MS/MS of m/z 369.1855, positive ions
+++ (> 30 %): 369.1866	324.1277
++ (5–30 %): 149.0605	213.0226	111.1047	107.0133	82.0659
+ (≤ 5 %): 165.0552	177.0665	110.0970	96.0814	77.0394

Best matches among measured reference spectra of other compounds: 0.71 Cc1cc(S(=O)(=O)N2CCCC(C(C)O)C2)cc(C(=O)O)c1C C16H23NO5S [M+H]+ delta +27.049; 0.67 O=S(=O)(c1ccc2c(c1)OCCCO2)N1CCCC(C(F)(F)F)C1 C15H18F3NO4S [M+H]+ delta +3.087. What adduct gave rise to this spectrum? [M+H]+. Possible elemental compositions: C20H30Cl2N2 (-1.0 ppm), C18H28N2O4S (+3.4 ppm), C16H30F2N2OS2 (+4.0 ppm), C21H24F4O (+5.1 ppm); 63 CHNOPSFCl formulas within 10 ppm. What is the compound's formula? C18H28N2O4S. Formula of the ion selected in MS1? C18H29N2O4S+. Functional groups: tertiary amine; sulfonamide; benzene ring; piperidine. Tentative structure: N(C)(C)CCC1CCN(S(=O)(=O)c2ccc3c(c2)OCCCO3)CC1. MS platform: Bruker timsTOF Pro 2. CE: stepped 20/40/60 eV. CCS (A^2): 187.3.
